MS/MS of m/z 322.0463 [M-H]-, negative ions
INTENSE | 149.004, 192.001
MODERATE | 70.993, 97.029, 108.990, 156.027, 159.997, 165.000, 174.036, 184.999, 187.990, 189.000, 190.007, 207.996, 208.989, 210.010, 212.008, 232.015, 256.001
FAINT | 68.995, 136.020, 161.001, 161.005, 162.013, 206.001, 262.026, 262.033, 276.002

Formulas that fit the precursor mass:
C13H13ClF3NO3 (-0.1 ppm), C8H19ClNO8P (-0.3 ppm), C17H10FN3OS (+2.2 ppm), C10H7F2N9S (+7.0 ppm), C9H17ClF3N3S2 (+9.7 ppm); 81 CHNOPSFCl formulas within 10 ppm
What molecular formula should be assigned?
C13H13ClF3NO3
What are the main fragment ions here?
276.002 C11H6ClF3NO2-; 232.015 C10H6ClF3N-; 212.008 C10H5ClF2N-; 208.989 C9H4ClNO3-; 187.990 C10H3ClNO-; 159.997 C9H3ClN-; 108.990 C3F3O-; 70.993 C3FO-
Which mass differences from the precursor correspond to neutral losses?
C2H6O (ethanol) to 276.002
Structure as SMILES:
CCOC(=O)C(NC(=O)CC(F)(F)F)c1ccc(Cl)cc1
MS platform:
Bruker timsTOF Pro 2
CE:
40 eV
Collision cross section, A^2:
187.4
